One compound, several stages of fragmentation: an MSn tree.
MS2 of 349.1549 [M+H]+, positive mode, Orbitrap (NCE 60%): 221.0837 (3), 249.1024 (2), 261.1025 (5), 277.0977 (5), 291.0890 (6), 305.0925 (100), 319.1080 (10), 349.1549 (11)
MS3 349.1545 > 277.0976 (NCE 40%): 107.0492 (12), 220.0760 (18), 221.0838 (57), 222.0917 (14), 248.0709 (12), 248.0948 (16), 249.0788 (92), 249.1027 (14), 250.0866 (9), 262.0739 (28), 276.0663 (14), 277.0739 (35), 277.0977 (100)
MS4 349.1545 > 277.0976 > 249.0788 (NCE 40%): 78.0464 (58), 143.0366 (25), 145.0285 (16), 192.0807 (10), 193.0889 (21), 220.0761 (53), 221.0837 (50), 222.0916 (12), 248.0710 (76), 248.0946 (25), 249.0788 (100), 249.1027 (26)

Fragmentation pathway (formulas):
C21H21N2O3+ -(C4H8O)-> C17H13N2O2+ -(CH2N)-> C16H11NO2+
What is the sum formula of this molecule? C21H20N2O3. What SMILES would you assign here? c12ccc(N(CC)CC)cc1oc(=O)c(-c1nc3cc(C)ccc3o1)c2.
